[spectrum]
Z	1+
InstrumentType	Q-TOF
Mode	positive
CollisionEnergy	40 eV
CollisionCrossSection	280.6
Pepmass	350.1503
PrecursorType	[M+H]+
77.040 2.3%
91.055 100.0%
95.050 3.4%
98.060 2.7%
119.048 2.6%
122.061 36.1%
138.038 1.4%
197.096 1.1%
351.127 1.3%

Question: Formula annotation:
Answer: C20H19N3O3
Question: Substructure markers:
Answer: 91.055 = benzyl/tropylium; 77.040 = phenyl
Question: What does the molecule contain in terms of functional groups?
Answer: amide; benzene ring
Question: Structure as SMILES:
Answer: c1(OCc2ccccc2)ccc(CNC(=O)c2ccc(=O)n(C)n2)cc1
